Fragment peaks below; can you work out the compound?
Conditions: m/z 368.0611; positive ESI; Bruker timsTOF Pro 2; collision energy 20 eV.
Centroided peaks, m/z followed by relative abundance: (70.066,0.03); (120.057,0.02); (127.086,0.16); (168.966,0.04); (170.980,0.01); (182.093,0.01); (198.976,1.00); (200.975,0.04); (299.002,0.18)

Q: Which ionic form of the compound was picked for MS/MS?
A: [M+H]+
Q: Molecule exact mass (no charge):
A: 367.0532
Q: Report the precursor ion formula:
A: C15H19BrN3O3+
Q: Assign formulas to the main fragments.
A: 299.002 C11H12BrN2O3+; 198.976 C8H8BrO+; 168.966 C7H6Br+; 127.086 C6H11N2O+
Q: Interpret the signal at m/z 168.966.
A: C7H6Br+
Q: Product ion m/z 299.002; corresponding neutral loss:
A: C4H7N
Q: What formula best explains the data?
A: C15H18BrN3O3
Q: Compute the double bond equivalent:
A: 8
Q: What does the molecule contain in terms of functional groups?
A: lactam, methoxy, urea, benzene ring, aryl bromide
Q: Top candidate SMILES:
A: COc1ccc(Br)cc1CNC(=O)N1CC(=O)N(C2CC2)C1
